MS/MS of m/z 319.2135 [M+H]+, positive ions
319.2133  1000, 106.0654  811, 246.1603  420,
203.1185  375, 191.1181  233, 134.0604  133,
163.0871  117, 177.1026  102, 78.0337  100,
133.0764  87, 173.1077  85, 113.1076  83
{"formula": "C17H26N4O2", "precursor_ion": "C17H27N4O2+", "smiles": "CCNC(=O)CN1CCCN(C(=O)c2ncccc2CC)CC1", "instrument": "Bruker timsTOF Pro 2", "collision_energy": "stepped 20/40/60 eV", "ccs": "173.8"}
